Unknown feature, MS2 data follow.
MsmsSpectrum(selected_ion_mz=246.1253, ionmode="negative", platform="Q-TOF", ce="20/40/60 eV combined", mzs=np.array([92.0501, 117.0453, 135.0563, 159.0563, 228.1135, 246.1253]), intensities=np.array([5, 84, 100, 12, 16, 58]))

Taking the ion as [M-H]-, the neutral mass is 246.1253 + 1.0073 = 247.1326 Da.
Within 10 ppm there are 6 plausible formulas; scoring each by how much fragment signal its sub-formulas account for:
C13H17N3O2 +2.0 ppm, 100%
C11H22NO3P -4.7 ppm, 15%
C8H18ClN7 +5.5 ppm, 54%
Annotation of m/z 228.1135 as C13H14N3O- requires C13H17N3O2; C8H18ClN7 cannot supply it.
Note: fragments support C13H17N3O2 best. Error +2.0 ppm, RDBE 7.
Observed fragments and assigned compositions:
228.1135 C13H14N3O-, loss of water (H2O)
159.0563 C9H7N2O-, loss of C4H9NO
135.0563 C7H7N2O-, loss of C6H9NO
117.0453 C7H5N2-, loss of C6H11NO2
92.0501 C6H6N-, loss of C7H10N2O2
Observed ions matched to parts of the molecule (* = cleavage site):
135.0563 *Nc1ccccc1C(N)=O
92.0501 *Nc1ccccc1*
Record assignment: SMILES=NC(=O)c1ccccc1NC(=O)CC1(N)CCC1; formula=C13H17N3O2
